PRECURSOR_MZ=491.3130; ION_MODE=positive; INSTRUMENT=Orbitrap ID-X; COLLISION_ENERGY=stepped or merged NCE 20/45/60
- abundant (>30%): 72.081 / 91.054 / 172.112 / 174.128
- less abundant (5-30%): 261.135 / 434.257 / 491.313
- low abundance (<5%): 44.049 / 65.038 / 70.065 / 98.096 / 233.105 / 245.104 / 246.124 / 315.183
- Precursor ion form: [M+H]+
- Main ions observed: 261.135 C13H17N4O2+, 174.128 C12H16N+, 172.112 C12H14N+, 91.054 C7H7+, 72.081 C4H10N+
- What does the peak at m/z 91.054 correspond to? C7H7+
- Any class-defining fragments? 91.054 = benzyl/tropylium
- Assigned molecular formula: C28H38N6O2
- How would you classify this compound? Benzylpiperidines
- Groups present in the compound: methoxy, tertiary amine, benzene ring, piperidine, pyrimidine
- Structure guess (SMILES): COc1cc2nc(N3CCCN(C)CC3)nc(NC3CCN(Cc4ccccc4)CC3)c2cc1OC
